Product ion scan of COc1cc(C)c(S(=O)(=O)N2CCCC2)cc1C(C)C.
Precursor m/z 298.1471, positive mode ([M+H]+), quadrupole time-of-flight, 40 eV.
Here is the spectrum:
131.086 → 1.000 <C10H11+>; 105.071 → 0.999 <C8H9+>; 148.089 → 0.928 <C10H12O+>; 91.055 → 0.823 <C7H7+>; 163.112 → 0.799 <C11H15O+>; 133.102 → 0.766 <C10H13+>; 133.066 → 0.392; 116.063 → 0.332; 115.055 → 0.242; 135.081 → 0.236; 179.108 → 0.196; 129.071 → 0.196 <C10H9+>; 117.070 → 0.193 <C9H9+>; 121.065 → 0.185 <C8H9O+>; 118.079 → 0.174 <C9H10+>; 70.065 → 0.171 <C4H8N+>
